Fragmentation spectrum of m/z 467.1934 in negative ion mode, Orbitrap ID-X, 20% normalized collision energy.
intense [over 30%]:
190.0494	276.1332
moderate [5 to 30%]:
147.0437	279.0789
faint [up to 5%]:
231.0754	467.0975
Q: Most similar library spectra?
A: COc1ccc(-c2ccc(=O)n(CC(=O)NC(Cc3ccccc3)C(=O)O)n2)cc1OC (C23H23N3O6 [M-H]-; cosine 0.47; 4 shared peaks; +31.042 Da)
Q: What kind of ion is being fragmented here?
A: [M-H]-
Q: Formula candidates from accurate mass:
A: C24H28N4O6 (-0.4 ppm), C15H30FN8O6P (-0.7 ppm), C24H34ClFN2O2S (-1.4 ppm), C18H29N8O5P (+1.8 ppm), C19H36F4O4S2 (+3.3 ppm); 117 CHNOPSFCl formulas within 5 ppm
Q: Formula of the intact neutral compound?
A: C24H28N4O6
Q: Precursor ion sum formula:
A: C24H27N4O6-
Q: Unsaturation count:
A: 13
